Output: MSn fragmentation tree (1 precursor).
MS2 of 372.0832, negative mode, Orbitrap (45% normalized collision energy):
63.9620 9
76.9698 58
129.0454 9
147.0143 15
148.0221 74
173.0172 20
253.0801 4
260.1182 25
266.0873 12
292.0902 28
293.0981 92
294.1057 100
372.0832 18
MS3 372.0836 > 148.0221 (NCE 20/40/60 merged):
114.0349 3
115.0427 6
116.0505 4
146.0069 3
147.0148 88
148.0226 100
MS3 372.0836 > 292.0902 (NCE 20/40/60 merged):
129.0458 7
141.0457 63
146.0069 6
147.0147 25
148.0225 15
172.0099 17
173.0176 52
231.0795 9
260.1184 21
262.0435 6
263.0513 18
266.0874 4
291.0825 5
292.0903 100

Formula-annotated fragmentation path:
C18H18N3O2S2- -(CH4O2S)-> C17H14N3S-
Question: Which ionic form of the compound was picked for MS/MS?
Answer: [M-H]-
Question: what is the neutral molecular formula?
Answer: C18H19N3O2S2
Question: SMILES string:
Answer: CCCc1cc(-c2nc(-c3ccc(NS(C)(=O)=O)cc3)cs2)ccn1
